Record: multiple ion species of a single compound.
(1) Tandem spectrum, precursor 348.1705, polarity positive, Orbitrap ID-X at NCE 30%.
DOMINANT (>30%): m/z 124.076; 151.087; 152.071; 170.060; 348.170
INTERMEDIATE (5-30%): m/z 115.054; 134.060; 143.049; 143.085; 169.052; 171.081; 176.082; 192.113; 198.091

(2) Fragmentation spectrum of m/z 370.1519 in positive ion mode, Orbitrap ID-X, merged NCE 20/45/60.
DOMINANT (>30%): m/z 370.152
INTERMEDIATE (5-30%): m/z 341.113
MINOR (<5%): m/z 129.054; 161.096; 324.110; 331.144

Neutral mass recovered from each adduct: 347.1632 from 348.1705 as [M+H]+, 347.1627 from 370.1519 as [M+Na]+.
Formula	C21H21N3O2
Fragments	from the [M+H]+ precursor, 198.091 C13H12NO+; 176.082 C9H10N3O+; 170.060 C11H8NO+; 151.087 C8H11N2O+; 143.049 C10H7O+
Smiles	c12ccccc1c(C=NNC(=O)c1ccc(CC)cn1)c(OCC)cc2
